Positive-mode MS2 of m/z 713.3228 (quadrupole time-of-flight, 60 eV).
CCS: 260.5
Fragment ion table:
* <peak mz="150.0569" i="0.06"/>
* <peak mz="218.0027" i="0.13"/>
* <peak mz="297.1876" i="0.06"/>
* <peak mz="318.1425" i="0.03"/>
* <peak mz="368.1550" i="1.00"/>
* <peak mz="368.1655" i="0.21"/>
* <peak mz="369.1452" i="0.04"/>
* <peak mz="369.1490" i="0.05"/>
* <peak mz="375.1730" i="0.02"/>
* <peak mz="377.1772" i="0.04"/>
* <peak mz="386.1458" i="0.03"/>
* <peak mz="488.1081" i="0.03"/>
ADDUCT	[2M+Na]+
NEUTRAL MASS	345.1664
FORMULA	C16H22F3N3O2
SMILES	CCOc1ccc(C(=O)N2CCN(CC(F)(F)F)CC(C)C2)cn1
